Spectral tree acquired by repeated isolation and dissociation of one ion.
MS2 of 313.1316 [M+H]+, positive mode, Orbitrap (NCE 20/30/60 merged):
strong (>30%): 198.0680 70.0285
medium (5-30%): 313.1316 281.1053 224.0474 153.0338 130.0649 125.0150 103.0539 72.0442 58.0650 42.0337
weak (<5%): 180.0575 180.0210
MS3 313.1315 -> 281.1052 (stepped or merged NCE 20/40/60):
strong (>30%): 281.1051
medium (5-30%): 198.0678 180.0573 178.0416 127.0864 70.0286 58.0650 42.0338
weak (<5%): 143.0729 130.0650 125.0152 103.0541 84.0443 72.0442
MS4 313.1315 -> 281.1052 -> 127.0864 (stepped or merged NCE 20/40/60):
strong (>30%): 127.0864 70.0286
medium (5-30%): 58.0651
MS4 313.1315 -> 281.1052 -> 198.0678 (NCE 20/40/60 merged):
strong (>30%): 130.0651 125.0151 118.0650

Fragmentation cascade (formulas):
C15H22ClN2O3+ -(CH4O)-> C14H18ClN2O2+ -(C8H7ClO)-> C6H11N2O+
C15H22ClN2O3+ -(CH4O)-> C14H18ClN2O2+ -(C4H5NO)-> C10H13ClNO+
Neutral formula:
C15H21ClN2O3
Identify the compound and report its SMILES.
O(C)CC(C)NC(=O)N1CCOC(c2ccc(Cl)cc2)C1
